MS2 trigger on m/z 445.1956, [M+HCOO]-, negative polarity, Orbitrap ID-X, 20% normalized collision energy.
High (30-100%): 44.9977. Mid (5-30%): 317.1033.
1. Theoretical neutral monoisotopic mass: 400.1971
2. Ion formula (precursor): C19H25N8O5-
3. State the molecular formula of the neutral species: C18H24N8O3
4. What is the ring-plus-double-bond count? 11
5. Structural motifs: alcohol, tertiary amine, piperazine, imidazole, pyrimidine
6. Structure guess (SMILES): Cn1c(=O)c2c(ncn2CC(O)CN2CCN(c3ncccn3)CC2)n(C)c1=O
7. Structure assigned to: 7-{2-hydroxy-3-[4-(2-pyrimidinyl)-1-piperazinyl]propyl}-1,3-dimethyl-3,7-dihydro-1H-purine-2,6-dione
